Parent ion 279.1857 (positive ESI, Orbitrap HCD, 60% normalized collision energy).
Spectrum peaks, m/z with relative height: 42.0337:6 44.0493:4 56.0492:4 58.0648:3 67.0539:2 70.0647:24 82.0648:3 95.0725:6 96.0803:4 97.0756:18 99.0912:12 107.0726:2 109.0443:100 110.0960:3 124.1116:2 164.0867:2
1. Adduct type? [M+H]+
2. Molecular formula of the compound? C16H23FN2O
3. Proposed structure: C(O)(CN1CCN(Cc2ccccc2F)CC1)C1CC1
